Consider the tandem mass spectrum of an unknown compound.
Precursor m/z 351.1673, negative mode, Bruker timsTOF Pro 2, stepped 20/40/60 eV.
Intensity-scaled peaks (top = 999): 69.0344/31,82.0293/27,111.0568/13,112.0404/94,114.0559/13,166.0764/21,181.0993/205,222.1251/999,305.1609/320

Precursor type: [M+HCOO]-. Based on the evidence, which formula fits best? C15H22N4O3. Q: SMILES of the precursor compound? C(=O)(NCC=C)N1CCN(C(=O)Cc2c(C)noc2C)CC1. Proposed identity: 4-[2-(3,5-dimethyl-1,2-oxazol-4-yl)acetyl]-N-(prop-2-en-1-yl)piperazine-1-carboxamide.
